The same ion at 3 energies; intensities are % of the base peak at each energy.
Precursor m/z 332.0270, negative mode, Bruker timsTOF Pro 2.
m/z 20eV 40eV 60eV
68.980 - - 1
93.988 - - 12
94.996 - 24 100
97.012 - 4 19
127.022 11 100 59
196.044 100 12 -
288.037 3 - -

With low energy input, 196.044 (C9H10NO2S-) is the prominent product ion; with high energy input, 94.996 (C5H3S-) is.
Precursor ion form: [M-H]-. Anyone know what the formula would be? C12H15NO6S2. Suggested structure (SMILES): COCc1csc(C(=O)N2CCS(=O)(=O)CC2C(=O)O)c1.
